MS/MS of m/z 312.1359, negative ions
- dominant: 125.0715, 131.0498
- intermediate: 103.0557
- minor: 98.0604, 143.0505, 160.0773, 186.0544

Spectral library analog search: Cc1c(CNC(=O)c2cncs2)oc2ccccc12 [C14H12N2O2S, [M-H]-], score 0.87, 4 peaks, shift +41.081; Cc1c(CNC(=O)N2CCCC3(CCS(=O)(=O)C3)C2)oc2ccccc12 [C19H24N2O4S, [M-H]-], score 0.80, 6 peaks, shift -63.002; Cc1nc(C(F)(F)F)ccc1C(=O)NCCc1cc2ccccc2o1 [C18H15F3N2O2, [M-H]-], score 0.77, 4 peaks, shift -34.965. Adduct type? [M-H]-. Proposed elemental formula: C17H19N3O3. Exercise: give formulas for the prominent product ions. 131.0498 C9H7O-, 125.0715 C6H9N2O-, 103.0557 C8H7-. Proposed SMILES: Cc1c(CNC(=O)N2CC(=O)N(C3CC3)C2)oc2ccccc12. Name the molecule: 3-cyclopropyl-N-[(3-methyl-1-benzofuran-2-yl)methyl]-4-oxoimidazolidine-1-carboxamide. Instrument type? Bruker timsTOF Pro 2. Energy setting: 40 eV. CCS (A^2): 181.8.
